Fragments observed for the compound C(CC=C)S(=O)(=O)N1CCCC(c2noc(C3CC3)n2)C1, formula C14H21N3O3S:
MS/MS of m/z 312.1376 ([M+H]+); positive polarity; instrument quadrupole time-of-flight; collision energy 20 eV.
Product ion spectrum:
| m/z | rel. int. | ion |
|---|---|---|
| 126.104 | 17 | C6H12N3+ |
| 139.088 | 3 | C7H11N2O+ |
| 163.124 | 3 | C10H15N2+ |
| 164.082 | 3 | C8H10N3O+ |
| 165.091 | 16 |  |
| 180.150 | 69 |  |
| 181.144 | 13 |  |
| 192.114 | 5 | C10H14N3O+ |
| 193.122 | 22 |  |
| 194.130 | 100 | C10H16N3O+ |
| 240.082 | 2 | C10H14N3O2S+ |
| 244.112 | 78 | C10H18N3O2S+ |
| 248.177 | 87 |  |
| 312.138 | 97 | C14H22N3O3S+ |
